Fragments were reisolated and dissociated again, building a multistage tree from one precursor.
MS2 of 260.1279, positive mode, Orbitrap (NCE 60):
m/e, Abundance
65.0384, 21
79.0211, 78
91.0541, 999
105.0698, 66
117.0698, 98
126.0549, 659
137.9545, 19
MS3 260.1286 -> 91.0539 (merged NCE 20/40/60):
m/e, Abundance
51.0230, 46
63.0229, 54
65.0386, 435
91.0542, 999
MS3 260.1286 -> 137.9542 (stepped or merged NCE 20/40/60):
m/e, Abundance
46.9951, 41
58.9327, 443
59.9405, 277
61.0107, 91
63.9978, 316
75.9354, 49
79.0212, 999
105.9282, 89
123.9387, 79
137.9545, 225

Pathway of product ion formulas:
C15H18NO3+ -(C8H11NO3)-> C7H7+
Q: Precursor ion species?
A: [M+H]+
Q: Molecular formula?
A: C15H17NO3
Q: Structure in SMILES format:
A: Cc1c(O)c(=O)ccn1C(CO)Cc1ccccc1
